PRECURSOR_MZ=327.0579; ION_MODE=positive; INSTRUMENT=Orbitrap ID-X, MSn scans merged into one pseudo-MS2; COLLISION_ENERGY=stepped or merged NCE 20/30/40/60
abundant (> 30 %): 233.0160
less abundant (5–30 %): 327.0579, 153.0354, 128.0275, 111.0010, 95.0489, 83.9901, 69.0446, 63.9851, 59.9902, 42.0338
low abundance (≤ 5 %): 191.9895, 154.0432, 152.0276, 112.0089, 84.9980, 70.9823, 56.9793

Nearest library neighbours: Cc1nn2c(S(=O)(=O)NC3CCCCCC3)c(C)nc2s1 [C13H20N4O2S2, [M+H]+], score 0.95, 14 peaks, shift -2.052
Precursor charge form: [M+H]+
So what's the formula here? C12H14N4O3S2
